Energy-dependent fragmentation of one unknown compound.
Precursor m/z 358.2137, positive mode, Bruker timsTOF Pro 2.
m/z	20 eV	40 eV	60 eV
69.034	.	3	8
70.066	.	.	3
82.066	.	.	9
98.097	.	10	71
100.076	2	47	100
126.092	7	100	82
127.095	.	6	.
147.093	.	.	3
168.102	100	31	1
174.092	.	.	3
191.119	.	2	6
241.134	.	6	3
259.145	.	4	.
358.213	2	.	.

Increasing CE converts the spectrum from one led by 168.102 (C9H14NO2+) to one led by 100.076 (C5H10NO+).
Question: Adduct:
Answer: [M+H]+
Question: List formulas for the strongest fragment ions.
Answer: 168.102 C9H14NO2+, 126.092 C7H12NO+, 100.076 C5H10NO+, 98.097 C6H12N+
Question: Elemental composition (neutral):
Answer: C20H27N3O3
Question: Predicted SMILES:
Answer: c1(N2CCCCC2=O)cccc(NC(=O)CC(C)N2CCCCC2=O)c1
